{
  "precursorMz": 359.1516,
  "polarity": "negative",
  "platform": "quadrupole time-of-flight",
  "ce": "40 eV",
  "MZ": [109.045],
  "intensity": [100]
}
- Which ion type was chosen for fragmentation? [M+HCOO]-
- Formulas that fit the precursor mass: C17H19FN4O (-2.8 ppm), C17H24F2OS (+5.7 ppm), C9H26N6O2S2 (-7.9 ppm); 35 CHNOPSFCl formulas within 10 ppm
- What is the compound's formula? C17H19FN4O
- Can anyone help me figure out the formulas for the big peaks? 109.045 C7H6F-
- From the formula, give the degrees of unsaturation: 10
- Functional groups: amide; benzene ring; piperidine; aryl fluoride
- Annotated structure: O=C(Cc1cccc(F)c1)NC1CCCN(c2cccnn2)C1
